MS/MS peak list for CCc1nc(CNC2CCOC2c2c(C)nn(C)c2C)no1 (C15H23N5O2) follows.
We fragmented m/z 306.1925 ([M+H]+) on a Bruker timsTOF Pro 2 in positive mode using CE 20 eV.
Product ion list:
less abundant (5-30%):
95.0611, 98.0606, 112.0512, 123.0925, 178.1344, 190.1347, 208.1451, 232.1565
abundant (>30%):
111.0924, 140.0827, 151.0877, 179.1184, 196.1088, 276.1828, 288.1832, 306.1940
CCS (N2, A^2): 169.0
